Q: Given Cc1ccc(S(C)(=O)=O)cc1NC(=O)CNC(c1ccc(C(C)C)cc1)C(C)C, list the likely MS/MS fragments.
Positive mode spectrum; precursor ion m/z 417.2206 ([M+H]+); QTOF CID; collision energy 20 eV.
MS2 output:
133.1007 | 8 (C10H13+); 175.1483 | 100 (C13H19+); 186.0582 | 3 (C8H12NO2S+); 215.0836 | 4 (C9H15N2O2S+); 243.0804 | 51
Ion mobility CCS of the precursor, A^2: 202.7
